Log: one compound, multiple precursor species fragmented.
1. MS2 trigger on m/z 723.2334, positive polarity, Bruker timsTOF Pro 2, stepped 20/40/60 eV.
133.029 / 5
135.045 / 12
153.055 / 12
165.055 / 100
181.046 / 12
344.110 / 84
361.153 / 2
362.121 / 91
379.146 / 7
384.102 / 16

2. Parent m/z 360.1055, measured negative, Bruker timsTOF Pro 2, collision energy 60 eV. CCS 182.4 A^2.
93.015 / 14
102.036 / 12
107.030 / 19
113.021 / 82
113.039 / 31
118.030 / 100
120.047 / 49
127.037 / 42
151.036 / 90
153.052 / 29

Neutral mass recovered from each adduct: 361.1131 from 723.2334 as [2M+H]+; 361.1128 from 360.1055 as [M-H]-.
What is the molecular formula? C19H17F2NO4. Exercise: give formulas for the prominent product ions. from the [2M+H]+ precursor, 344.110 C19H16F2NO3+; 181.046 C10H7F2O+; 165.055 C9H9O3+; 153.055 C8H9O3+; 135.045 C8H7O2+. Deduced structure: COc1ccc(CNC(=O)C2CC2c2ccc(F)c(F)c2)cc1C(=O)O.
